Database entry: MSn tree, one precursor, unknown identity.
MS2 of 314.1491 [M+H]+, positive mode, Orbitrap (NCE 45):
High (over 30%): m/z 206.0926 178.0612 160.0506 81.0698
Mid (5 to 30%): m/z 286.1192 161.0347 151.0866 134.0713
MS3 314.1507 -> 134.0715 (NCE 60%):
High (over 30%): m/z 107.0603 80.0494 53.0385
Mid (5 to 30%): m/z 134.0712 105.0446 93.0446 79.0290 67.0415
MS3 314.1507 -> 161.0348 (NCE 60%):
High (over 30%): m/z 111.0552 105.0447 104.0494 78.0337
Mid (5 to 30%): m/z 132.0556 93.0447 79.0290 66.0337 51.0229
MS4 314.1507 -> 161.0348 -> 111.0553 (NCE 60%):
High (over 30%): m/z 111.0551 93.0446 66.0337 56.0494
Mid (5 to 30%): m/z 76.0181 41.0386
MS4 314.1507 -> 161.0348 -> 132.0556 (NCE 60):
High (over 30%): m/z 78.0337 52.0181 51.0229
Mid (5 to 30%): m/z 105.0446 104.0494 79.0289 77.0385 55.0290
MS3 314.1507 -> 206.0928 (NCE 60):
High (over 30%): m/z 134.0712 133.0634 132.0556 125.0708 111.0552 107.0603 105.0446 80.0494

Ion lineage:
C17H20N3O3+ -(C10H12O3)-> C7H8N3+
C17H20N3O3+ -(C9H15NO)-> C8H5N2O2+
C17H20N3O3+ -(C7H8O)-> C10H12N3O2+
1. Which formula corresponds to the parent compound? C17H19N3O3
2. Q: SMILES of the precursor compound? CCOC(=O)c1cnn2ccc(NC(=O)C3CC=CCC3)cc12
